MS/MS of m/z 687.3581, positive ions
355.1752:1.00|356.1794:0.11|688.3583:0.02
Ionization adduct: [2M+Na]+
Q: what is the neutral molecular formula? C17H24N4O3
Identify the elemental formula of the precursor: C34H48N8NaO6+
Peak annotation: 355.1752 C17H24N4NaO3+
Instrument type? Bruker timsTOF Pro 2
Energy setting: 20/40/60 eV combined
Collision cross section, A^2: 267.6
